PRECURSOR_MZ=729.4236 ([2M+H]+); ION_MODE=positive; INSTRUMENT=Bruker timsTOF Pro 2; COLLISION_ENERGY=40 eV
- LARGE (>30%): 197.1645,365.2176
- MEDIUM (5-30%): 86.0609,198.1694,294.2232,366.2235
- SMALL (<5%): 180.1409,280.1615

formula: C16H27F3N4O2
precursor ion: C32H55F6N8O4+
name: 1-acetyl-N-(4-amino-1,1,1-trifluorobutan-2-yl)-1,4-diazaspiro[5.5]undecane-4-carboxamide
smiles: CC(=O)N1CCN(C(=O)NC(CCN)C(F)(F)F)CC12CCCCC2
